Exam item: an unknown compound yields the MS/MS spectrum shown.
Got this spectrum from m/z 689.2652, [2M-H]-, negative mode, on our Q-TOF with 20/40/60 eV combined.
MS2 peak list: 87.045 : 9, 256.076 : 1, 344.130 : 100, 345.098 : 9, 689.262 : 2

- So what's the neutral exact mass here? 345.1358
- What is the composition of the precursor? C28H45N6O10S2-
- Main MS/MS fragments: 87.045 C4H7O2-
- Can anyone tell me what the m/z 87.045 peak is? C4H7O2-
- What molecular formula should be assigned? C14H23N3O5S
- What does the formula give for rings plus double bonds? 5
- Key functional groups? carboxylic acid; alcohol; sulfonamide; piperidine; imidazole
- What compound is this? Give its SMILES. CCn1cnc(S(=O)(=O)N2CCC(O)(C(C)(C)C(=O)O)CC2)c1
- Name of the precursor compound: 2-{1-[(1-ethyl-1H-imidazol-4-yl)sulfonyl]-4-hydroxypiperidin-4-yl}-2-methylpropanoic acid
